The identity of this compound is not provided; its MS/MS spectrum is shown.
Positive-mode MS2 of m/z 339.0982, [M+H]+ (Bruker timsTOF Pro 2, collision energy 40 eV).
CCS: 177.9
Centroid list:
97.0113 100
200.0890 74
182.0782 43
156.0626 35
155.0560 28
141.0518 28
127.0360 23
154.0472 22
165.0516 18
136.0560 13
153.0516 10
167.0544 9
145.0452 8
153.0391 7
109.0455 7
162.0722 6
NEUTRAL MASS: 338.0901
PRECURSOR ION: C16H17F2N2O2S+
FRAGMENTS: 200.0890 C10H12F2NO+, 182.0782 C10H10F2N+, 156.0626 C8H8F2N+
FORMULA: C16H16F2N2O2S
RDBE: 9
GROUPS: urea, benzene ring, morpholine, thiophene, aryl fluoride
SMILES: O=C(NCc1ccsc1)N1CCOC(c2ccc(F)c(F)c2)C1
NAME: 2-(3,4-difluorophenyl)-N-[(thiophen-3-yl)methyl]morpholine-4-carboxamide
